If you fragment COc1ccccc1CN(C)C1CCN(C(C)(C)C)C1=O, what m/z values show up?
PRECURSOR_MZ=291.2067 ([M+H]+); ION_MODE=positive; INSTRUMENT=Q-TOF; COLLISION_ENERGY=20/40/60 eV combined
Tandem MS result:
>30%: 91.0545 [C7H7+] / 121.0652 [C8H9O+] / 291.2073 [C17H27N2O2+]
5-30%: 93.0701 [C7H9+]
<5%: 65.0389 [C5H5+]
